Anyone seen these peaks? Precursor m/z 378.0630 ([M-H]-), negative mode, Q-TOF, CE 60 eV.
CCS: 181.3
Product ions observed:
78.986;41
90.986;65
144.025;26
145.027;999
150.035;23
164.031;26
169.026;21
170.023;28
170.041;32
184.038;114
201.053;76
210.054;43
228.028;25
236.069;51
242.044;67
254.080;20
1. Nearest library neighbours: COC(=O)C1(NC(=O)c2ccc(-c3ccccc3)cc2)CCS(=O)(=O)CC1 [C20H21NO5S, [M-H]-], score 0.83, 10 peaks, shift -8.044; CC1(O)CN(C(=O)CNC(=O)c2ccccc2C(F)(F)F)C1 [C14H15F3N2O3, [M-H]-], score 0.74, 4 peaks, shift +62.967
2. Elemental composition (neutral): C15H16F3NO5S
3. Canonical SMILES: COC(=O)C1(NC(=O)c2ccc(C(F)(F)F)cc2)CCS(=O)(=O)CC1
4. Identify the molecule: methyl 1,1-dioxo-4-[4-(trifluoromethyl)benzamido]-1lambda6-thiane-4-carboxylate
